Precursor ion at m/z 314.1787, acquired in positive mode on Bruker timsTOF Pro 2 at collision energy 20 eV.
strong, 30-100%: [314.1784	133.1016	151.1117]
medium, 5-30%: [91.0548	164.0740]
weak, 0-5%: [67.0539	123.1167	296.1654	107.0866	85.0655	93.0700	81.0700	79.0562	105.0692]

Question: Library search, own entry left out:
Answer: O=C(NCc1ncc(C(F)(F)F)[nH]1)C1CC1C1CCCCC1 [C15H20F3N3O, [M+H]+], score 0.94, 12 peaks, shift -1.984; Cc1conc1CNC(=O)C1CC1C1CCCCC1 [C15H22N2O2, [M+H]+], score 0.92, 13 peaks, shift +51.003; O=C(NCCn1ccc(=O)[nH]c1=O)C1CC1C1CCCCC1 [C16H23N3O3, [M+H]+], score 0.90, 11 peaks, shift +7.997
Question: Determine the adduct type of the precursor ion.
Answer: [M+H]+
Question: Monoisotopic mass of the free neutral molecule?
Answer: 313.1712
Question: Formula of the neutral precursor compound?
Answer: C16H27NO3S
Question: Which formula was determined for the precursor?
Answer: C16H28NO3S+
Question: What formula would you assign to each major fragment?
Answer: 164.0740 C6H14NO2S+, 151.1117 C10H15O+, 133.1016 C10H13+, 91.0548 C7H7+, 67.0539 C5H7+
Question: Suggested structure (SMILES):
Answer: O=C(NCC1CCCCS1(=O)=O)C1CC1C1CCCCC1
